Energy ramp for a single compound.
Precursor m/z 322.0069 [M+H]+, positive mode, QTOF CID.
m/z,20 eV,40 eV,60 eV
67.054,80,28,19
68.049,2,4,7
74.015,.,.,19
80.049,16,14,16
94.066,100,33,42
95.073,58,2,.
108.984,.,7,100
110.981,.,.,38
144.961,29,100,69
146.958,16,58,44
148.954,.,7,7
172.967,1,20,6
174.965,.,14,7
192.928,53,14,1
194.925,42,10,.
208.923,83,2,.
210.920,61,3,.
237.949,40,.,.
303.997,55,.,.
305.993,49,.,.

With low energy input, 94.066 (C6H8N+) is the prominent product ion; with high energy input, 108.984 (C6H2Cl+) is.
{"fragments": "303.997 C12H12Cl2NO2S+; 237.949 C7H6Cl2NO2S+; 208.923 C6H3Cl2O2S+; 192.928 C6H3Cl2OS+; 144.961 C6H3Cl2+; 108.984 C6H2Cl+; 95.073 C6H9N+; 94.066 C6H8N+", "formula": "C12H13Cl2NO3S", "smiles": "O=S(=O)(c1cc(Cl)cc(Cl)c1)N1CC(O)(C2CC2)C1"}
